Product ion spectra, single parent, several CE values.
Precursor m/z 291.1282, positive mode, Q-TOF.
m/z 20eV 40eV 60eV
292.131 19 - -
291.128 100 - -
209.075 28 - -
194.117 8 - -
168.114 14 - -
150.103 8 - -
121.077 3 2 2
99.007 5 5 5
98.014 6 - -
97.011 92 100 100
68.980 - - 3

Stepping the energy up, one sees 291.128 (C14H19N4OS+) lose its lead to 97.011 (C5H5S+).
1. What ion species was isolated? [M+H]+
2. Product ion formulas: 209.075 C10H13N2OS+, 97.011 C5H5S+
3. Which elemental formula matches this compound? C14H18N4OS
4. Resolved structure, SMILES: Cc1cnn(C2CN(CC(=O)NCc3cccs3)C2)c1
